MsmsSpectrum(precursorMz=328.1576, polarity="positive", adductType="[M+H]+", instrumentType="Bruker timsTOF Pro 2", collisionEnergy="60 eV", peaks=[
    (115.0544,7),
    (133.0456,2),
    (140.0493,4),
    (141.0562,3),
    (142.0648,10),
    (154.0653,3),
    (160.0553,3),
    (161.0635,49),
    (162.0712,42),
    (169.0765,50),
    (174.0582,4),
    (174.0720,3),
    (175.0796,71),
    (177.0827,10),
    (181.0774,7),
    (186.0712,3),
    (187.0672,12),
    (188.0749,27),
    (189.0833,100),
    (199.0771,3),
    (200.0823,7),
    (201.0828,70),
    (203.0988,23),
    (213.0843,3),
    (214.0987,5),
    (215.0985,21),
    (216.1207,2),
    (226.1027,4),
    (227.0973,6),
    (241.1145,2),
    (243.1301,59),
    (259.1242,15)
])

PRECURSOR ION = C17H19FN5O+
FRAGMENTS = 243.1301 C15H16FN2+; 203.0988 C12H12FN2+; 201.0828 C12H10FN2+; 189.0833 C11H10FN2+; 188.0749 C11H9FN2+; 169.0765 C11H9N2+; 162.0712 C10H9FN+; 161.0635 C10H8FN+
FORMULA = C17H18FN5O
RDBE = 11
SMILES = c12nc(C)cc(N3CCC(O)(Cn4ccnn4)C3)c1cccc2F
